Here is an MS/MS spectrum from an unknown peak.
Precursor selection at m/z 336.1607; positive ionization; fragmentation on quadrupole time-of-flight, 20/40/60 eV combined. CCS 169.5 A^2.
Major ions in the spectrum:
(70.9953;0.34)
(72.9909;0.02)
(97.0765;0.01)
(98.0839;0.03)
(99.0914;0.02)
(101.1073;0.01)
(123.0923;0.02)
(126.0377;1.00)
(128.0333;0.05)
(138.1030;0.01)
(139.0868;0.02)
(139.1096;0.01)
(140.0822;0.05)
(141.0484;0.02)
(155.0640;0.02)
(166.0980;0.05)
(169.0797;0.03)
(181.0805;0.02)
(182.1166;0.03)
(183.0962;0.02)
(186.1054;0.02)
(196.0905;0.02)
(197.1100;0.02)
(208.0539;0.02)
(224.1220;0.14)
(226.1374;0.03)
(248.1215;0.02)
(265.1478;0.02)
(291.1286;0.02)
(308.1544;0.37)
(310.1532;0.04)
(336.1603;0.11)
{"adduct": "[M+H]+", "formula": "C14H21N7OS", "smiles": "CCc1nc(CN2CCCN(C(=O)Cn3cnnn3)CC2)cs1", "name": "1-{4-[(2-ethyl-1,3-thiazol-4-yl)methyl]-1,4-diazepan-1-yl}-2-(1H-1,2,3,4-tetrazol-1-yl)ethan-1-one"}
